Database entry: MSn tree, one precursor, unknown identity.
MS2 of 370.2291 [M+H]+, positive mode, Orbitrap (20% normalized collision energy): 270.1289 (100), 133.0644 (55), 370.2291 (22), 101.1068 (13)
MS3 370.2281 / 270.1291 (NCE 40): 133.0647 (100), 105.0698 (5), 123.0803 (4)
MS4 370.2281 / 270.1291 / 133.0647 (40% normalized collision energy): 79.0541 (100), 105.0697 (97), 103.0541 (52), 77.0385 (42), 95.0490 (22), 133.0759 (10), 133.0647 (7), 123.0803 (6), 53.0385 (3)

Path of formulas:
C22H29FN3O+, minus C5H12N2 gives C17H17FNO+, minus C8H8FN gives C9H9O+
Composition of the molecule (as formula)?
C22H28FN3O
Structure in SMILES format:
Cc1ccc(C(=O)NCC(c2ccc(F)cc2)N2CCN(C)CC2)cc1C
